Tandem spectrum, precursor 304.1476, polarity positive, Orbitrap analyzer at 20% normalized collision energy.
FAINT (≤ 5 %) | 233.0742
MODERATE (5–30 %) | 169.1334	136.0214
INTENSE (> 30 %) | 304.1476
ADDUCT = [M+H]+
FORMULA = C16H21N3OS
SMILES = O=C(NCCCCN1CCCC1)c1nc2ccccc2s1
